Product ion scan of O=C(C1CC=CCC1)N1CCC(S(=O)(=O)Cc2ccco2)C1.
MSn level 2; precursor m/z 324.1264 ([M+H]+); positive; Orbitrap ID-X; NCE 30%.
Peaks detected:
79.021 (53), 81.033 (999), 81.070 (449), 109.065 (42), 178.123 (50), 179.130 (179), 216.069 (489), 324.126 (168)
